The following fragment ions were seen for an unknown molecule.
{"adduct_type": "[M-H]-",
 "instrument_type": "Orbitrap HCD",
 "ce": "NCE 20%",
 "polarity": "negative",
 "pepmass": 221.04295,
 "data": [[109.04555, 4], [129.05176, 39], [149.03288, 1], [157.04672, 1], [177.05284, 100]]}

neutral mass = 222.0504
neutral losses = CO2 (carbon dioxide) to 177.05284
formula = C9H9F3O3
rdbe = 4
smiles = CC(C)c1occ(C(F)(F)F)c1C(=O)O
name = 2-(propan-2-yl)-4-(trifluoromethyl)furan-3-carboxylic acid
